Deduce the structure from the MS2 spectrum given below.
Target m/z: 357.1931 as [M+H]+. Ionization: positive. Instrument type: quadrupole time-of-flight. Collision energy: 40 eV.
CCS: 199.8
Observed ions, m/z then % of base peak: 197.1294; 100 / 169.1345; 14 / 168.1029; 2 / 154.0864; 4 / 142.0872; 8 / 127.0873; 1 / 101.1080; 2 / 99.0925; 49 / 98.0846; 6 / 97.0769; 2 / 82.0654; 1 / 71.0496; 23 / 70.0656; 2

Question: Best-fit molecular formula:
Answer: C19H24N4O3
Question: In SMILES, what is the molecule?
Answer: N#Cc1ccc(NC(=O)CCN2CCN(C(=O)C3CCCO3)CC2)cc1
